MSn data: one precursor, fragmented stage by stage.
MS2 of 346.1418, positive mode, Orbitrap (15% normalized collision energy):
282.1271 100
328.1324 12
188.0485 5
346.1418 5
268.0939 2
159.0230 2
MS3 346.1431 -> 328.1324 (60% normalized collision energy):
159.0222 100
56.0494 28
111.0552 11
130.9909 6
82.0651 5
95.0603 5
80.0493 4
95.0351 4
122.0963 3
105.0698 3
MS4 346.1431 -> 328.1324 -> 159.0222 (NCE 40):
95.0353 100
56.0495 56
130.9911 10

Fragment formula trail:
C14H24N3O5S+ -(H2O)-> C14H22N3O4S+ -(C9H15NO2)-> C5H7N2O2S+
1. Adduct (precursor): [M+H]+
2. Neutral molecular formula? C14H23N3O5S
3. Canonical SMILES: CCn1cc(S(=O)(=O)N2CCC(O)(C(C)(C)C(=O)O)CC2)cn1
